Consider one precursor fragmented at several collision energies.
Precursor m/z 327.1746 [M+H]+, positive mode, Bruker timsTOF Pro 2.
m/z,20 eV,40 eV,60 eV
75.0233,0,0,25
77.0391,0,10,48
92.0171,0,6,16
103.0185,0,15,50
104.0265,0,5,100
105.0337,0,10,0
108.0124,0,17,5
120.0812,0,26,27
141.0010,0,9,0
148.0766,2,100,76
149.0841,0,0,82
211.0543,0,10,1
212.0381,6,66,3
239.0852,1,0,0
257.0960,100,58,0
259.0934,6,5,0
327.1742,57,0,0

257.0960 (C11H17N2O3S+) rules the low-energy spectrum, and 104.0265 (C7H4O+) rules the high-energy one.
Label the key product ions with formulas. 257.0960 C11H17N2O3S+; 212.0381 C9H10NO3S+; 211.0543 C9H11N2O2S+; 149.0841 C9H11NO+; 148.0766 C9H10NO+; 120.0812 C8H10N+; 108.0124 C2H6NO2S+; 105.0337 C7H5O+
Give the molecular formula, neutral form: C16H26N2O3S
Structure, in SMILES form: CC(C)C(C)N(CC)C(=O)c1ccc(S(=O)(=O)N(C)C)cc1
Which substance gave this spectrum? 4-(dimethylsulfamoyl)-N-ethyl-N-(3-methylbutan-2-yl)benzamide
